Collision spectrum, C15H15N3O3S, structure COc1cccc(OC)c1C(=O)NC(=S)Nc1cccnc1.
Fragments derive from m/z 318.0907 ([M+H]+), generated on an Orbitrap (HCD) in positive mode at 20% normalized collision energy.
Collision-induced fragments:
137.0168:78(C6H5N2S+) 165.0547:37(C9H9O3+) 182.0812:100(C9H12NO3+) 318.0912:3(C15H16N3O3S+)
